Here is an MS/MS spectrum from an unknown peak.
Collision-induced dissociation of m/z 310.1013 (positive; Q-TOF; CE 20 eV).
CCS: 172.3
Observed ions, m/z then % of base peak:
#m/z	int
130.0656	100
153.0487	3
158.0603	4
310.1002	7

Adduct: [M+H]+
Formula: C17H15N3OS
Groups: amide; nitrile; benzene ring; indole; thiophene
Smiles: Cc1sc(NC(=O)Cc2c[nH]c3ccccc23)c(C#N)c1C
